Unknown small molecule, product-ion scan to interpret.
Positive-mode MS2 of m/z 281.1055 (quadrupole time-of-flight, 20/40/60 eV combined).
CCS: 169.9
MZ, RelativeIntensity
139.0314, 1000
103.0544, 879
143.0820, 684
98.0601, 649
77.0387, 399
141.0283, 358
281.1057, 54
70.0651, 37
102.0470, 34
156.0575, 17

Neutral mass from [M+H]+: 281.1055 - 1.0073 = 280.0982 Da.
29 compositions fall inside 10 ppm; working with C14H17ClN2O2 (+1.3 ppm; RDBE 7).
Key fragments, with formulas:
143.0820 C6H11N2O2+, loss of C8H7Cl
139.0314 C8H8Cl+, loss of C6H10N2O2
103.0544 C8H7+, loss of C6H11ClN2O2
102.0470 C8H6+, loss of C6H12ClN2O2
98.0601 C5H8NO+, loss of C9H10ClNO
77.0387 C6H5+, loss of C8H13ClN2O2; phenyl
70.0651 C4H8N+, loss of C10H10ClNO2
Explained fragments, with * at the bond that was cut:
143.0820 *NC(=O)C1CCCC(=O)N1
139.0314 *C(C)c1ccccc1Cl
103.0544 *c1ccccc1C(*)C
102.0470 *c1ccccc1C(*)C
Everything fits CC(NC(=O)C1CCCC(=O)N1)c1ccccc1Cl, a C14H17ClN2O2 molecule.
